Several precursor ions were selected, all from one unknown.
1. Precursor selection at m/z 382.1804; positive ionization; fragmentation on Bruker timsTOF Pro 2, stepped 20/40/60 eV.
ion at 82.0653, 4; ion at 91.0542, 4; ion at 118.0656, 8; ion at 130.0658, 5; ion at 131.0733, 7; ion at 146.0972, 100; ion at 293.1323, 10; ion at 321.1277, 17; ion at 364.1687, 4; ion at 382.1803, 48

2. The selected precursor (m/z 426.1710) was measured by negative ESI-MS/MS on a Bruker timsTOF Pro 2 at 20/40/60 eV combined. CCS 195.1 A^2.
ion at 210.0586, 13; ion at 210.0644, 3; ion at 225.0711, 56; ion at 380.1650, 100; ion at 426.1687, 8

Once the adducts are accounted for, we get 381.1731 from 382.1804 as [M+H]+, 381.1728 from 426.1710 as [M+HCOO]-.
1. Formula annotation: C18H27N3O4S
2. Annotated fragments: from the [M+HCOO]- precursor, 380.1650 C18H26N3O4S-, 210.0586 C10H12NO2S-
3. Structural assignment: CN1CCCc2ccc(S(=O)(=O)N3CCC(C(=O)NCCO)CC3)cc21
